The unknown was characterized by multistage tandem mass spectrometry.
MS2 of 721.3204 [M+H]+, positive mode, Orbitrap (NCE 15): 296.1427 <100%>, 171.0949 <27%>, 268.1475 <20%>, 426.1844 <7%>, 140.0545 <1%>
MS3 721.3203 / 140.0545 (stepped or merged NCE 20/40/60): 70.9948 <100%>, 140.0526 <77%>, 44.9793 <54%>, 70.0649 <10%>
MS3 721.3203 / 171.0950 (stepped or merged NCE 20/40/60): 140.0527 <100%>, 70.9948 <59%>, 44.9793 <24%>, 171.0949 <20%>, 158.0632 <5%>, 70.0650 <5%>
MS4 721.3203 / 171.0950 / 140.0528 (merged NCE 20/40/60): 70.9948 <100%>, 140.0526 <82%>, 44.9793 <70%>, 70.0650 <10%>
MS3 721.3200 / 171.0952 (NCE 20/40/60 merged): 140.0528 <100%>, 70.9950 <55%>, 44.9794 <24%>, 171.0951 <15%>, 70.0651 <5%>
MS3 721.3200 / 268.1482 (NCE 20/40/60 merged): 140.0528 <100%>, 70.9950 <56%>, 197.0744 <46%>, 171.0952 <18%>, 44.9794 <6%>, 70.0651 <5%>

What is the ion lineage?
C37H49N6O5S2+, minus C29H34N4O5S gives C8H15N2S+, minus CH5N gives C7H10NS+
C37H49N6O5S2+, minus C24H27N3O4S gives C13H22N3OS+
- Give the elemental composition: C37H48N6O5S2
- Structure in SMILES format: CC(C)C(NC(=O)N(C)Cc1csc(C(C)C)n1)C(=O)NC(Cc1ccccc1)CC(O)C(Cc1ccccc1)NC(=O)OCc1cncs1
- Which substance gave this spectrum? ritonavir
